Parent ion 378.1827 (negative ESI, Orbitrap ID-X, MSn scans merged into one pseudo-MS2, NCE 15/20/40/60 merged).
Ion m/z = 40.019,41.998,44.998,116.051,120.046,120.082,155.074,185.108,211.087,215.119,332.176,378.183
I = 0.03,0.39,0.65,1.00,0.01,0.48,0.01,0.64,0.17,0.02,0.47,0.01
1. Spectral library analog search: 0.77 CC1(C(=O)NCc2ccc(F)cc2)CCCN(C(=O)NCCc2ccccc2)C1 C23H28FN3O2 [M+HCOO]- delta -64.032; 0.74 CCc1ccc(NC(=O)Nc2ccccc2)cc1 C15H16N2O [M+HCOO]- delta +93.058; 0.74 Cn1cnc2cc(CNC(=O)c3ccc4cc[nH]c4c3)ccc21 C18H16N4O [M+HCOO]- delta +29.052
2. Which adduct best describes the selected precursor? [M+HCOO]-
3. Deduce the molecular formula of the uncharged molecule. C21H23N3O
4. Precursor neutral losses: CH2O2 (formic acid from the adduct) to 332.176
5. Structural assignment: CCc1ccc(NC(=O)N2CCCC2C(C#N)c2ccccc2)cc1
